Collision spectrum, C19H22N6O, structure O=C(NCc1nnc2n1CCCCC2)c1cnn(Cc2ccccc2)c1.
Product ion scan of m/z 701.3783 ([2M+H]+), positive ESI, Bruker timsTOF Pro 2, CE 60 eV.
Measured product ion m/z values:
above 30% of base peak: 351.192; 185.072. 5-30%: 150.103; 91.055.
CCS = 253.9
